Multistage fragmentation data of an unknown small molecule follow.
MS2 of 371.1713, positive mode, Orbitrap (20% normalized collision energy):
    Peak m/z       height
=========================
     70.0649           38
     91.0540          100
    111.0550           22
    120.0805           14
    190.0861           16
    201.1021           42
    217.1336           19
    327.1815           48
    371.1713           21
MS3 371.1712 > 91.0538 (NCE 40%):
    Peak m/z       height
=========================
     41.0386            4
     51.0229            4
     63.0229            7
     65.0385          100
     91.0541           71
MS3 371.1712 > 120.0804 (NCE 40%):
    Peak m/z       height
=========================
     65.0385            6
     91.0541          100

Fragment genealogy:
C19H23N4O4+ -(C12H16N4O4)-> C7H7+
C19H23N4O4+ -(C11H13N3O4)-> C8H10N+
Precursor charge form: [M+H]+. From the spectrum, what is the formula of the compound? C19H22N4O4. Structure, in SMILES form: Cc1nccc(OC2CCN(C(=O)CNC(=O)OCc3ccccc3)C2)n1. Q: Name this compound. benzyl N-(2-{3-[(2-methylpyrimidin-4-yl)oxy]pyrrolidin-1-yl}-2-oxoethyl)carbamate.
